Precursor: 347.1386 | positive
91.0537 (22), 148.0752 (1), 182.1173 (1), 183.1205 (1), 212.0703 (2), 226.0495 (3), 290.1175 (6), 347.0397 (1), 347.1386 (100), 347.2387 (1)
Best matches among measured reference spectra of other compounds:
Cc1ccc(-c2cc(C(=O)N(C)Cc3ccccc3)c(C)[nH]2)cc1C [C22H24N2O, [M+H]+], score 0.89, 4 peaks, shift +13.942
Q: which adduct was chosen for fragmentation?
[M+H]+
Which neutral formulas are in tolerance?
C13H28ClO6P (+0.3 ppm), C13H28ClFN2OS2 (-0.7 ppm), C21H18N2O3 (-1.2 ppm); 40 CHNOPSFCl formulas within 5 ppm
Molecular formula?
C21H18N2O3
Main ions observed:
226.0495 C13H8NO3+; 91.0537 C7H7+
Tentative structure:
CN(Cc1ccccc1)C(=O)c1cc2c(=O)oc3ccccc3c2n1C
Title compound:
N-BENZYL-N,1-DIMETHYL-4-OXO-1H,4H-CHROMENO[4,3-B]PYRROLE-2-CARBOXAMIDE
Instrument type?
Orbitrap ID-X
Which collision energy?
20% (normalized)
